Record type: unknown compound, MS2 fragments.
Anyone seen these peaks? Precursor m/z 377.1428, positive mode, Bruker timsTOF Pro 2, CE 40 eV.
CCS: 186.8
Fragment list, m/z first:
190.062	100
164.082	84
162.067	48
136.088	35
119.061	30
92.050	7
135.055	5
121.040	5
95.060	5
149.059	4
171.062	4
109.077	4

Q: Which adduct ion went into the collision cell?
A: [M+H]+
Q: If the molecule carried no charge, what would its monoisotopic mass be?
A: 376.1347
Q: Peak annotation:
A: 190.062 C9H8N3O2+, 164.082 C8H10N3O+, 162.067 C8H8N3O+, 119.061 C7H7N2+, 92.050 C6H6N+
Q: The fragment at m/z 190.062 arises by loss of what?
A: C9H11F2NO
Q: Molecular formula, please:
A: C18H18F2N4O3
Q: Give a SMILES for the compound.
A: Cn1nc(-c2ccco2)cc1NC(=O)NCc1cccc(OCC(F)F)c1
